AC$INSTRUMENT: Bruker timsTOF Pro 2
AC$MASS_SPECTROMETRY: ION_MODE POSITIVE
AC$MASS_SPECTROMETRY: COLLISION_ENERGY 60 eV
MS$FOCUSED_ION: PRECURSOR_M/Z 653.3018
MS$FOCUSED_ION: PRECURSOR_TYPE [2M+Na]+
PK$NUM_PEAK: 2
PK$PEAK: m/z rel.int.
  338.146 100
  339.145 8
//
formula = C15H20F3N3O
